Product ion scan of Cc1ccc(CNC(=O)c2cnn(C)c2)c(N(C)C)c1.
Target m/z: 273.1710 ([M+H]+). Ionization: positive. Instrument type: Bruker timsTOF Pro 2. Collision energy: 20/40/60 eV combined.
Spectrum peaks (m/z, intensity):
105.070 8.8 (C8H9+), 109.040 21.3 (C5H5N2O+), 121.089 9.3 (C8H11N+), 132.081 19.3 (C9H10N+), 136.113 25.1 (C9H14N+), 148.113 100.0 (C10H14N+)
